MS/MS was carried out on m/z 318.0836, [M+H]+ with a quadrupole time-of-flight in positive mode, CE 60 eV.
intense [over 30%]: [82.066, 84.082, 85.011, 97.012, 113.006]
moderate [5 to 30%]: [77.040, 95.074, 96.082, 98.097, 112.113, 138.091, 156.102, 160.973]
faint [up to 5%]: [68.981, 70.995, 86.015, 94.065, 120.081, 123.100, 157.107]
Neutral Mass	317.0756
Precursor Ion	C13H20NO4S2+
Fragments	98.097 C6H12N+, 97.012 C5H5S+, 85.011 C4H5S+, 84.082 C5H10N+, 82.066 C5H8N+
Diagnostic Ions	84.082 = tetrahydropyridinium (piperidine type)
Formula	C13H19NO4S2
Rdbe	5
Groups	carboxylic acid, sulfonamide, piperidine, thiophene
Smiles	Cc1ccsc1S(=O)(=O)N1CCC(CCC(=O)O)CC1
Name	3-{1-[(3-methylthiophen-2-yl)sulfonyl]piperidin-4-yl}propanoic acid
